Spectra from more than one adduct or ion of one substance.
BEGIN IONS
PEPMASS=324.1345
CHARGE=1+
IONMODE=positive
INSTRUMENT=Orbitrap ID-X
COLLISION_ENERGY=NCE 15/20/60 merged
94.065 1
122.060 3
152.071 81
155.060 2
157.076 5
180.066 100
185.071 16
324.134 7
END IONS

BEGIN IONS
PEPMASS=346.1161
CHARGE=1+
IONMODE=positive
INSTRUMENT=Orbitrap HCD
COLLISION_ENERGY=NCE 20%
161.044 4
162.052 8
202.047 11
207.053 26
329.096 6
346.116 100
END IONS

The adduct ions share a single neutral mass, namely 323.1272 from 324.1345 as [M+H]+, 323.1269 from 346.1161 as [M+Na]+.
Empirical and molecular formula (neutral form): C18H17N3O3
Interpreted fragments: from the [M+Na]+ precursor, 207.053 C11H8N2NaO+; 202.047 C9H9NNaO3+; 162.052 C7H9NNaO2+; 161.044 C7H8NNaO2+
Compound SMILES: O=C(COc1cn(C)c(C)cc1=O)Nc1cccc2cccnc12
